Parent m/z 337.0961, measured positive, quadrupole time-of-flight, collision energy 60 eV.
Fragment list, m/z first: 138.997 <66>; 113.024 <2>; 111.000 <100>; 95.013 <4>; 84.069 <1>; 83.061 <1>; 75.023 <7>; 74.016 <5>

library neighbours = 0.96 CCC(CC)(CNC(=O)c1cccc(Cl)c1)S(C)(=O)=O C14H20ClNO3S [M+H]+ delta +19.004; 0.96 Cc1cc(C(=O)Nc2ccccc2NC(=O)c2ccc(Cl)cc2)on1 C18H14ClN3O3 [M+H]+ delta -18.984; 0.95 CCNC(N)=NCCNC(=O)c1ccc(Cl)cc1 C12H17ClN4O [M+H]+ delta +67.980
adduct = [M+H]+
candidate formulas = C16H17ClN2O4 (+3.4 ppm), C7H13F5N8S (-4.7 ppm), C12H18F5O3P (-7.6 ppm); 97 CHNOPSFCl formulas within 10 ppm
formula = C16H17ClN2O4
name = 1-[4-(4-chlorobenzoyl)piperazine-1-carbonyl]cyclopropane-1-carboxylic acid
smiles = O=C(c1ccc(Cl)cc1)N1CCN(C(=O)C2(C(=O)O)CC2)CC1
